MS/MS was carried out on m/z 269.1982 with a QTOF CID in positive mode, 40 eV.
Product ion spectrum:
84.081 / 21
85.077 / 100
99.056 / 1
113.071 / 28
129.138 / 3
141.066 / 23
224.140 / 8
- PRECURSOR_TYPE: [M+H]+
- Monoisotopic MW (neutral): 268.1899
- Note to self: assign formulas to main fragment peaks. 224.140 C11H18N3O2+, 141.066 C6H9N2O2+, 129.138 C7H17N2+, 113.071 C5H9N2O+, 85.077 C4H9N2+, 84.081 C5H10N+
- Which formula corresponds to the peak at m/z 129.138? C7H17N2+
- Top-ranked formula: C13H24N4O2
- Rings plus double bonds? 4
- Please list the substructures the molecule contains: amide, lactam, secondary amine, tertiary amine, piperidine, piperazine
- What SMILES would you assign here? C(C(=O)N1CCCC(N(C)C)C1)N1CCNCC1=O
- Name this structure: 1-{2-[3-(dimethylamino)piperidin-1-yl]-2-oxoethyl}piperazin-2-one
